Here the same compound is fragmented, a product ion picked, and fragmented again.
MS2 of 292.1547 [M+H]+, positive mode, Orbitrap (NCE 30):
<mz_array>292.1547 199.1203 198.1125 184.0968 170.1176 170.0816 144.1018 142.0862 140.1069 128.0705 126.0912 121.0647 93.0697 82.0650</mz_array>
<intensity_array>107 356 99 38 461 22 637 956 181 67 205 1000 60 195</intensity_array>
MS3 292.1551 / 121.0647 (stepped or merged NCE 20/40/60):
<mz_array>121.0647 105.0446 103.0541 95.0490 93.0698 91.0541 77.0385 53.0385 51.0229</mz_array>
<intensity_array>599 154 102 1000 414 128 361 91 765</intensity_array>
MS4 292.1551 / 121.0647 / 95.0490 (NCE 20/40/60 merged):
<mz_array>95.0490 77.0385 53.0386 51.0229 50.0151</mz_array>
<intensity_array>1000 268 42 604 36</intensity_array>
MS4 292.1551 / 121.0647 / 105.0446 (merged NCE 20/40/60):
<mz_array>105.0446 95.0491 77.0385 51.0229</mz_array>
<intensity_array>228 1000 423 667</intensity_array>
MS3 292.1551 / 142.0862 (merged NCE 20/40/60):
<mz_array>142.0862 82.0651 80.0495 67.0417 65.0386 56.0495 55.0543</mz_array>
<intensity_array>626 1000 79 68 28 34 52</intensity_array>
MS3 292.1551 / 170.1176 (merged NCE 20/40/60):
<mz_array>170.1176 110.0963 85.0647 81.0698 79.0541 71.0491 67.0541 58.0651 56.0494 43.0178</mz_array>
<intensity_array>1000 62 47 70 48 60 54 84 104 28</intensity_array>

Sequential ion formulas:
C16H22NO4+, minus C8H13NO3 gives C8H9O+, minus C2H2 gives C6H7O+
C16H22NO4+, minus C9H10O2 gives C7H12NO2+
C16H22NO4+, minus C7H6O2 gives C9H16NO2+
Formula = C16H21NO4
Smiles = CC(Oc1ccccc1)C(=O)N1CCC(CC(=O)O)CC1
